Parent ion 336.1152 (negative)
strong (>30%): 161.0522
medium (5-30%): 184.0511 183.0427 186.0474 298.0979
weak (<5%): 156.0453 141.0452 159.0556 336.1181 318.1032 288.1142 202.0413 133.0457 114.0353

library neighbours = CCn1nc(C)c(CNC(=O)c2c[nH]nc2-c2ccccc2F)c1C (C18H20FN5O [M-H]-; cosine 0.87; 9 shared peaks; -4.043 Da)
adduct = [M-H]-
formula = C19H16FN3O2
fragments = 186.0474 C10H5FN3-, 184.0511 C10H6N3O-, 161.0522 C9H6FN2-
smiles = O=C(NC1c2ccccc2CC1O)c1c[nH]nc1-c1ccccc1F
instrument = Bruker timsTOF Pro 2
collision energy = 40 eV
ccs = 192.2
